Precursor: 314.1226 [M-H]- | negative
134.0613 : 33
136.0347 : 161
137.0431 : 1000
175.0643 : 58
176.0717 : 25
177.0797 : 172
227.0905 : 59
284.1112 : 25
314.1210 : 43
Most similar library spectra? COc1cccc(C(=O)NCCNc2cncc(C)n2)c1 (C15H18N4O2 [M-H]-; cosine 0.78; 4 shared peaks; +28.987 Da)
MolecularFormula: C18H21NO2S
From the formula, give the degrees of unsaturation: 9
Best-matching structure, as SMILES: Cc1ccc(C)c(SCc2cccc(C(=O)NCCO)c2)c1
Which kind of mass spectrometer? Bruker timsTOF Pro 2
CE: 40 eV
CCS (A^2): 175.4
